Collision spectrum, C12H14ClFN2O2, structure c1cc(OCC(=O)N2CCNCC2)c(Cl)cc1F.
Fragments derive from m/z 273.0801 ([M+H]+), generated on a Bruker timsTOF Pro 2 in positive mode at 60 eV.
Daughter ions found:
68.049	826	C4H6N+
74.015	259	C6H2+
75.023	236	C6H3+
85.076	633	C4H9N2+
87.092	165	C4H11N2+
93.014	173	C6H2F+
95.029	661	C6H4F+
96.037	274	C6H5F+
108.984	730	C6H2Cl+
128.990	999	C6H3ClF+
